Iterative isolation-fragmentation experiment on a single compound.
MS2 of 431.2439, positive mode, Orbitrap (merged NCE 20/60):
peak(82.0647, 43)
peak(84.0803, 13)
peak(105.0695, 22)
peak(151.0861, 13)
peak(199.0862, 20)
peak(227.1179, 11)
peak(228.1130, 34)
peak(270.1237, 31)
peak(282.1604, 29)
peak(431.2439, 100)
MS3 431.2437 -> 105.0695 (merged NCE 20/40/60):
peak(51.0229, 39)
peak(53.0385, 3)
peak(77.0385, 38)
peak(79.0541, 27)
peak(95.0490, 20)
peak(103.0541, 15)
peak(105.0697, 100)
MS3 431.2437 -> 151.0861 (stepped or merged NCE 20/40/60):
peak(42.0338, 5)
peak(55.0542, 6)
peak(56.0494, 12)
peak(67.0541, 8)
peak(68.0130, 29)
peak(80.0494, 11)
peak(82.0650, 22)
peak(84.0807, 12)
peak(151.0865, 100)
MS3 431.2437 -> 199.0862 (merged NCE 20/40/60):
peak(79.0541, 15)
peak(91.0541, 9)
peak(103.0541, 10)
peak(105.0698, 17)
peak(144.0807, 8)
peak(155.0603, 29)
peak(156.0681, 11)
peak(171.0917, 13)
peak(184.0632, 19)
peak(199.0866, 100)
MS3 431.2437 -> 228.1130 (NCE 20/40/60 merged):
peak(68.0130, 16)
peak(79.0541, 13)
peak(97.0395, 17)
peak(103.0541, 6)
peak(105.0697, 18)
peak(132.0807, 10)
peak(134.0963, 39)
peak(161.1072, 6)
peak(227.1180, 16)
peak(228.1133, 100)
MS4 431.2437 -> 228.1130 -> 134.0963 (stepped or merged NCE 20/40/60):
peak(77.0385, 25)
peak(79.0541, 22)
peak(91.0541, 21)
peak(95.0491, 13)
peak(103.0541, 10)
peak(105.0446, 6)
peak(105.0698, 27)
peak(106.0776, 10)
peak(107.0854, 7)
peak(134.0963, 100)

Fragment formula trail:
C26H31N4O2+ -(C18H22N4O2)-> C8H9+
C26H31N4O2+ -(C18H20N2O)-> C8H11N2O+
C26H31N4O2+ -(C14H20N2O)-> C12H11N2O+
C26H31N4O2+ -(C13H17NO)-> C13H14N3O+ -(C4H2N2O)-> C9H12N+
{"adduct": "[M+H]+", "formula": "C26H30N4O2", "smiles": "Cc1cc(C)cc(Oc2cc(N3CCC(C(=O)NCCc4ccccc4)CC3)ncn2)c1"}
